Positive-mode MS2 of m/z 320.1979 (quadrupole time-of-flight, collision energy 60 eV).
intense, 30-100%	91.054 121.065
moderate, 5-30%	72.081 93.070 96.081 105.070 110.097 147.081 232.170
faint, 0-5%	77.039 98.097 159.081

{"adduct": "[M+H]+", "neutral_mass": "319.1896", "fragments": "232.170 C15H22NO+; 147.081 C10H11O+; 121.065 C8H9O+; 110.097 C7H12N+; 96.081 C6H10N+; 93.070 C7H9+; 91.054 C7H7+; 72.081 C4H10N+", "formula": "C17H25N3O3", "groups": "amide; methoxy; tertiary amine; urea; benzene ring; piperidine", "smiles": "COc1ccccc1CC1CCCN(C(C)C(=O)NC(N)=O)C1"}
